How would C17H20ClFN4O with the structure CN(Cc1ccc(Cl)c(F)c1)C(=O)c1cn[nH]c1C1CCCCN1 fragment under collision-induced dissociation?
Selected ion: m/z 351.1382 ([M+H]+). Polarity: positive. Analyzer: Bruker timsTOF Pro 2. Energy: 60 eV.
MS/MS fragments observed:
strong (>30%): 143.006
medium (5-30%): 106.065 135.056 133.076 80.050 161.071 107.061 150.067 132.069 107.029 79.055 108.041 178.098 116.050 150.103 77.039 122.072
weak (<5%): 118.053 131.061 105.046
